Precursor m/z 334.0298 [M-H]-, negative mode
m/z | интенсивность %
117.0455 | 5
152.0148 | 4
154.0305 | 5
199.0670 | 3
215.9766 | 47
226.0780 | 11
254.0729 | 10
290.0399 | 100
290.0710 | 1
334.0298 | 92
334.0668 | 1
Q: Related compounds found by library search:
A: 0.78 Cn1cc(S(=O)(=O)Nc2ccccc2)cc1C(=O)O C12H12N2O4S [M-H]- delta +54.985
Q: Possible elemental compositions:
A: C17H6F5NO (+0.4 ppm), C9H17Cl2FN3O3P (+0.6 ppm), C14H10FN3O4S (-1.6 ppm), C13H8F2N5O2P (-3.9 ppm); 49 CHNOPSFCl formulas within 5 ppm
Q: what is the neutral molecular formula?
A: C14H10FN3O4S
Q: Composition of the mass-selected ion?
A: C14H9FN3O4S-
Q: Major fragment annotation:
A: 290.0399 C13H9FN3O2S-; 154.0305 C7H5FNO2-; 117.0455 C7H5N2-
Q: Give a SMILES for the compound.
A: O=C(O)c1cc(F)ccc1NS(=O)(=O)c1c[nH]c2ncccc12
Q: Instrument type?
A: Orbitrap ID-X
Q: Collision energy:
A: NCE 20%
